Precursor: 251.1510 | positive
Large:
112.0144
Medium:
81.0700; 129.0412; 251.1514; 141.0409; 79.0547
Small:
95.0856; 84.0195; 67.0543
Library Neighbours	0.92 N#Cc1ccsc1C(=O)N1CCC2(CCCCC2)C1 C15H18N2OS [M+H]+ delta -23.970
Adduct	[M+H]+
Candidate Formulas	C12H18N4O2 (+3.0 ppm), C12H26OS2 (+4.9 ppm), C7H19ClN8 (+6.4 ppm); 7 CHNOPSFCl formulas within 10 ppm
Formula	C12H18N4O2
Smiles	O=C(c1nc(=O)[nH][nH]1)N1CCC2(CCCCC2)C1
Instrument	Bruker timsTOF Pro 2
Collision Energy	40 eV
Ccs	157.9
